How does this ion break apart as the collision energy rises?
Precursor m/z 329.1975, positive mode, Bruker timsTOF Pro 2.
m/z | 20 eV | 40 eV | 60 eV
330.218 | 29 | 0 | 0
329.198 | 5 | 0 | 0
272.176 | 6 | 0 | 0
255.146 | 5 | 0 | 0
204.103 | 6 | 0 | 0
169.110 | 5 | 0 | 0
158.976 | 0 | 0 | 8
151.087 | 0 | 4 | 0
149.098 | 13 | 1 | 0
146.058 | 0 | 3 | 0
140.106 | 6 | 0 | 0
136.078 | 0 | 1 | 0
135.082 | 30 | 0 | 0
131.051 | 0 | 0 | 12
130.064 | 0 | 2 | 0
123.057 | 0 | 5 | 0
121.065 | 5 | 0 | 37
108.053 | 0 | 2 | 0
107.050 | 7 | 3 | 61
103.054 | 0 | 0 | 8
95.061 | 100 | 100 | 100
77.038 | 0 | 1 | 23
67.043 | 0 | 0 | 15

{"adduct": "[M+H]+", "fragments": "149.098 C10H13O+, 135.082 C9H11O+, 131.051 C9H7O+, 121.065 C8H9O+, 107.050 C7H7O+, 95.061 C5H7N2+, 77.038 C6H5+, 67.043 C4H5N+", "formula": "C18H24N4O2", "smiles": "CCOc1ccc(C2CC2NC(=O)N(C)Cc2cnn(C)c2)cc1"}
